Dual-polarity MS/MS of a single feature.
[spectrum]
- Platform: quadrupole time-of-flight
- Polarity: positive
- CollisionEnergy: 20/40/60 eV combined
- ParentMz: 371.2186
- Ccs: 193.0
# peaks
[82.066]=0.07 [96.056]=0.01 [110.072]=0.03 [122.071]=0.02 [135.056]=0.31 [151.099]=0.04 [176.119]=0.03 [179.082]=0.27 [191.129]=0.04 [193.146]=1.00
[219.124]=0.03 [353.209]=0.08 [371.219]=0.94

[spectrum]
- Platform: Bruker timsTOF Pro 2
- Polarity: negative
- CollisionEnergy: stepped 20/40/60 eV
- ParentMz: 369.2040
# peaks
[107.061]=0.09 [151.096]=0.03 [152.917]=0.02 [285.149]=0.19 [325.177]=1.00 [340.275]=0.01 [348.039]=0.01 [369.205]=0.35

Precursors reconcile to 370.2113 from 371.2186 as [M+H]+, 370.2113 from 369.2040 as [M-H]-.
Predicted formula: C19H26N6O2. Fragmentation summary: from the [M+H]+ precursor, 353.209 C19H25N6O+, 193.146 C10H17N4+, 179.082 C9H11N2O2+, 135.056 C7H7N2O+, 82.066 C5H8N+. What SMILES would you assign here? CC1Cc2c(C(=O)N3CCC(c4nncn4C4CC4)CC3)n[nH]c2C(C)O1.
